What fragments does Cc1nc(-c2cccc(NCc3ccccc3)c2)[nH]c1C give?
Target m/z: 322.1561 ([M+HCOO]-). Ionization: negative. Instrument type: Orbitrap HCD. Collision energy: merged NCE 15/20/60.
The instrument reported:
44.998|1.00 158.085|0.13 [C10H10N2-] 185.096|0.54 276.151|0.86 [C18H18N3-]
